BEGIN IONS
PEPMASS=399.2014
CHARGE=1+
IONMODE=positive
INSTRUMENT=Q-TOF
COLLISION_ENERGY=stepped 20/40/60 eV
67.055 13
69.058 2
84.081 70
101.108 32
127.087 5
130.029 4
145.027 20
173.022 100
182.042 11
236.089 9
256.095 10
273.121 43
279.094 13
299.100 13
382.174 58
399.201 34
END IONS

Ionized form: [M+H]+. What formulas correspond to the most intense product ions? 382.174 C19H23F3N3O2+, 273.121 C13H16F3N2O+, 173.022 C8H4F3O+, 101.108 C5H13N2+, 84.081 C5H10N+. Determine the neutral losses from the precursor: H3N (ammonia) to 382.174. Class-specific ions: 84.081 = tetrahydropyridinium (piperidine type). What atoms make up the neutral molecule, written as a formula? C19H25F3N4O2. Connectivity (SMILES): NC(CNC(=O)NC1CCN(C(=O)c2ccccc2C(F)(F)F)CC1)C1CC1.
